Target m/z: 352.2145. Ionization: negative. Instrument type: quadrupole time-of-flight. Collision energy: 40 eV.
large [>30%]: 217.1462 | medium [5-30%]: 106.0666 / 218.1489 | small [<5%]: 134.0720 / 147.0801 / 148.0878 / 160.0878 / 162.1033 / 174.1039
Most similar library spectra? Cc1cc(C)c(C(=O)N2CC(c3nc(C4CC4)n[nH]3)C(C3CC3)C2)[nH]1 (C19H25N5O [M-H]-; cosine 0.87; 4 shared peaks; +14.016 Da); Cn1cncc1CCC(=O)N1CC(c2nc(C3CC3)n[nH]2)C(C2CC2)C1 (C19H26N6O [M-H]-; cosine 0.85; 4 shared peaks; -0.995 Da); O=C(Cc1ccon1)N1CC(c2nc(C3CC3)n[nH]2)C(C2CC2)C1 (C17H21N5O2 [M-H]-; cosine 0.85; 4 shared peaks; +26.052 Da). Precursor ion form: [M-H]-. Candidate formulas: C20H27N5O (+0.6 ppm), C17H33F2NO2S (+5.0 ppm), C14H29F2N5O3 (-5.9 ppm), C17H37ClNO2P (-9.2 ppm); 23 CHNOPSFCl formulas within 10 ppm. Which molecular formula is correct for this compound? C20H27N5O. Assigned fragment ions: 217.1462 C12H17N4-; 147.0801 C10H11O-; 106.0666 C7H8N-. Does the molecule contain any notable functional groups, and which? amide, tertiary amine, benzene ring, piperidine. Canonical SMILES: CC(C(=O)N(C)c1ccccc1)N1CCC(c2n[nH]c(C3CC3)n2)CC1.
